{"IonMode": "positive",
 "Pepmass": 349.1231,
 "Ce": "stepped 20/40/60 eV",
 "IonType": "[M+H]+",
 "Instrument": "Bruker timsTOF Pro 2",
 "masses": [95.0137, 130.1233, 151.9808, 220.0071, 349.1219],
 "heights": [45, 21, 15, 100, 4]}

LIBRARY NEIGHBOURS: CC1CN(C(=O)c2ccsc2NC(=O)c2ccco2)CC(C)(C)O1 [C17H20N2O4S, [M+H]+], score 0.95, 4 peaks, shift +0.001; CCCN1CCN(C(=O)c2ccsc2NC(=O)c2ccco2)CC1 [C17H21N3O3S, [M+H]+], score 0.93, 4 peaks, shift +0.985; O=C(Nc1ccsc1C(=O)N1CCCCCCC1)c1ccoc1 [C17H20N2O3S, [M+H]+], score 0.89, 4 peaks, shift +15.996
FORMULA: C17H20N2O4S
PRECURSOR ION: C17H21N2O4S+
SMILES: c1(C(=O)N(CC)CC2CCOC2)ccsc1NC(=O)c1ccco1
